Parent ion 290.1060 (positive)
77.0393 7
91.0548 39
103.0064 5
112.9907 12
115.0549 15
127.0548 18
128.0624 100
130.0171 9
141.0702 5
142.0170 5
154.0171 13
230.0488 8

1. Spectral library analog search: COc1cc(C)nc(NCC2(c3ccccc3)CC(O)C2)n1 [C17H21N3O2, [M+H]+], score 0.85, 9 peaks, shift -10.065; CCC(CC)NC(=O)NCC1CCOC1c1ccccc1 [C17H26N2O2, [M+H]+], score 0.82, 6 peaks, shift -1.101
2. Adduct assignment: [M+H]+
3. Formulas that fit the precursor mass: C15H16ClN3O (+1.8 ppm), C9H17F2NO7 (+4.9 ppm), C8H12F5N5O (+8.7 ppm), C10H18F3NO3S (+9.6 ppm); 37 CHNOPSFCl formulas within 10 ppm
4. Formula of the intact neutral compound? C15H16ClN3O
5. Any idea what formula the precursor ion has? C15H17ClN3O+
6. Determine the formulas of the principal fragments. 128.0624 C10H8+, 127.0548 C10H7+, 91.0548 C7H7+
7. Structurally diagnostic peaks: 77.0393 = phenyl
8. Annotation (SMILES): N(CC1(c2ccccc2)CC(O)C1)c1ncc(Cl)cn1
9. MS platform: Bruker timsTOF Pro 2
10. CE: 60 eV
11. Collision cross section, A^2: 165.0
